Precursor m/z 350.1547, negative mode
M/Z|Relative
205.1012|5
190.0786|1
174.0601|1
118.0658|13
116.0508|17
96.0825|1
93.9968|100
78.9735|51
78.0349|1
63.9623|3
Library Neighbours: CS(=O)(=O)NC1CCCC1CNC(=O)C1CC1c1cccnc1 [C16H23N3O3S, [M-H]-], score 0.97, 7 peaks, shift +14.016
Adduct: [M-H]-
Neutral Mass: 351.1617
Formula: C17H25N3O3S
Smiles: CS(=O)(=O)NC1CCCCC1CNC(=O)C1CC1c1cccnc1
Instrument: Bruker timsTOF Pro 2
Collision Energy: 60 eV
Ccs: 185.4
